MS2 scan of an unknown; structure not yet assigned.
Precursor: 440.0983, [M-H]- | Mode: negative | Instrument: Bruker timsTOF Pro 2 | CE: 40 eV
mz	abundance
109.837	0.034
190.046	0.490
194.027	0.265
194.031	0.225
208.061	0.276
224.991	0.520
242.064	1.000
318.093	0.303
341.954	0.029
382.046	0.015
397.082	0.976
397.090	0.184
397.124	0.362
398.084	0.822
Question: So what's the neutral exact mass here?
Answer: 441.1042
Question: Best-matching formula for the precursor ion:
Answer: C19H18N7O2S2-
Question: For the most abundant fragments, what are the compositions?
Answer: 398.084 C17H16N7OS2-, 224.991 C7H5N4OS2-, 194.027 C5H4N7S-, 190.046 C9H8N3S-
Question: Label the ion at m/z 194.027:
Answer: C5H4N7S-
Question: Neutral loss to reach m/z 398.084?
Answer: C2H2O
Question: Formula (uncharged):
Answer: C19H19N7O2S2
Question: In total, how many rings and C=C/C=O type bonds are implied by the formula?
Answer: 14
Question: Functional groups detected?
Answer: thioether; benzene ring
Question: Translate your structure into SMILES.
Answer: Cc1ccccc1-c1nnc(SCc2nnnn2-c2ccc(S(C)(=O)=O)cc2)n1C
